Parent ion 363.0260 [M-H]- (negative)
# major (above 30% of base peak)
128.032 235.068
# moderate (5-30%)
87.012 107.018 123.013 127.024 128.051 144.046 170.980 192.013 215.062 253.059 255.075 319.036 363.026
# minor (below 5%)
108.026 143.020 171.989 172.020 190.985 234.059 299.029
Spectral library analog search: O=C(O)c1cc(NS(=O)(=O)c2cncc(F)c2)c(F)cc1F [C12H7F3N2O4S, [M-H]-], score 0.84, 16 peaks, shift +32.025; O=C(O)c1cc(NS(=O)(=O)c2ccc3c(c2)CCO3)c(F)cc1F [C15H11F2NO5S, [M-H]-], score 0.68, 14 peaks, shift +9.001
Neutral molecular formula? C16H10F2N2O4S
rdbe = 12
Structure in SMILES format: O=C(O)c1cc(NS(=O)(=O)c2cccc3ncccc23)c(F)cc1F
MS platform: Bruker timsTOF Pro 2
Which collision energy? 40 eV
CCS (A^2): 172.8
